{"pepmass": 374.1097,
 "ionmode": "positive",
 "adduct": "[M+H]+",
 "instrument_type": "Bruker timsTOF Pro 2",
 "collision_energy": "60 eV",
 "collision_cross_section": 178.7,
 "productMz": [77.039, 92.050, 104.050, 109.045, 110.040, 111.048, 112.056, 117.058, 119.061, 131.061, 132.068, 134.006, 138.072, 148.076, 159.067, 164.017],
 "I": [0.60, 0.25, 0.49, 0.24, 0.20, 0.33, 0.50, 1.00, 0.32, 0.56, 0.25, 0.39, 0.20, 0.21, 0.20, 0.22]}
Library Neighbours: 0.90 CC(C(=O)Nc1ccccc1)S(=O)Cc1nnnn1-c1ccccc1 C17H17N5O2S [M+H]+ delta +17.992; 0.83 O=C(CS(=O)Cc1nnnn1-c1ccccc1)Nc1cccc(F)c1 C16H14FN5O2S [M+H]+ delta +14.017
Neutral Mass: 373.1009
Candidate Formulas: C12H22F2N3O4PS (-3.3 ppm), C14H20N3O7P (-3.9 ppm), C17H16FN5O2S (+4.2 ppm), C20H15N5OS (+7.2 ppm), C13H25Cl2N3O3S (+8.2 ppm); 117 CHNOPSFCl formulas within 10 ppm
Formula: C17H16FN5O2S
Diagnostic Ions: 109.045 = fluorobenzyl
Smiles: CC(C(=O)Nc1ccccc1F)S(=O)Cc1nnnn1-c1ccccc1
Name: N-(2-fluorophenyl)-2-[(1-phenyl-1H-1,2,3,4-tetrazol-5-yl)methanesulfinyl]propanamide
